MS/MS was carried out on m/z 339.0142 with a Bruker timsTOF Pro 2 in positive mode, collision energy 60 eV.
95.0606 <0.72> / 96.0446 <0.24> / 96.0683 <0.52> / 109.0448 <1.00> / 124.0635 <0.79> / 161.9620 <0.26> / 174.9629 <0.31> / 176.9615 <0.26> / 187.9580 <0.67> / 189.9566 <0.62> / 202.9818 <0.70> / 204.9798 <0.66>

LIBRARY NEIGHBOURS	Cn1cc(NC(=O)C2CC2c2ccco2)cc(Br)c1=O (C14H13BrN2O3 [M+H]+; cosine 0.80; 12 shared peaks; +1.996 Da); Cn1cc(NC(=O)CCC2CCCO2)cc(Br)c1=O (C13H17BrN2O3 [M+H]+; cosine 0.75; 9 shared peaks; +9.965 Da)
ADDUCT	[M+H]+
FORMULA	C14H12BrFN2O2
FRAGMENTS	124.0635 C6H8N2O+; 109.0448 C7H6F+; 95.0606 C5H7N2+
DIAGNOSTIC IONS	109.0448 = fluorobenzyl
RDBE	9
SMILES	Cn1cc(NC(=O)Cc2ccccc2F)cc(Br)c1=O
